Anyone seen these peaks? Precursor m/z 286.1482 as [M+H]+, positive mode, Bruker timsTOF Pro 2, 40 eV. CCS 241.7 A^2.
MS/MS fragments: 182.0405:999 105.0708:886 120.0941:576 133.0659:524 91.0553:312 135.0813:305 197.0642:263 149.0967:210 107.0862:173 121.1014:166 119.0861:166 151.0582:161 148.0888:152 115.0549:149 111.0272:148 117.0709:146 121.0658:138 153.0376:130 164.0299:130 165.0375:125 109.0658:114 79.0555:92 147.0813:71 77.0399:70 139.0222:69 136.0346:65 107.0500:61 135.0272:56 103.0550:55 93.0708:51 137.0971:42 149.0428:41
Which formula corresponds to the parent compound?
C14H23NO3S
Report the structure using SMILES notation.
CCNS(=O)(=O)c1cc(C(C)C)c(C)cc1OCC
What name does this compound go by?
2-ethoxy-N-ethyl-4-methyl-5-(propan-2-yl)benzene-1-sulfonamide
